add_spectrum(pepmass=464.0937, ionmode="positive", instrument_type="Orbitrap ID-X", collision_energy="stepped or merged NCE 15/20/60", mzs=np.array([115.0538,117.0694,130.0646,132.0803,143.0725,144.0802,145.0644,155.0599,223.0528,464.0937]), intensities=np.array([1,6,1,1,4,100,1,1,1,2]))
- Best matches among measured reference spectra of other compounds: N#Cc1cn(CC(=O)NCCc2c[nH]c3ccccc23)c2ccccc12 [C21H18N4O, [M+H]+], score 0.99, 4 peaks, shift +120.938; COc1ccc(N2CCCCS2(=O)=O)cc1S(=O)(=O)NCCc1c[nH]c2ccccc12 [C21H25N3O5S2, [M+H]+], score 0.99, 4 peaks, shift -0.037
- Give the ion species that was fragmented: [M+H]+
- Candidate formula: C20H21N3O6S2
- Predicted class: Benzenoids > Benzene and substituted derivatives > Sulfanilides
- SMILES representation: [nH]1cc(CCNS(=O)(=O)c2cc(N3C(=O)CCS3(=O)=O)ccc2OC)c2ccccc12
